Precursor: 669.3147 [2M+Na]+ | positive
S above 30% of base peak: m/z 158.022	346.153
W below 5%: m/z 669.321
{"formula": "C19H21N3O2", "smiles": "N1(CC2CC2)CCN(C(=O)c2ccc(C)[nH]c2=O)c2ccccc21", "name": "3-[4-(cyclopropylmethyl)-1,2,3,4-tetrahydroquinoxaline-1-carbonyl]-6-methyl-1,2-dihydropyridin-2-one", "instrument": "Bruker timsTOF Pro 2", "collision_energy": "20/40/60 eV combined", "ccs": "294.1"}
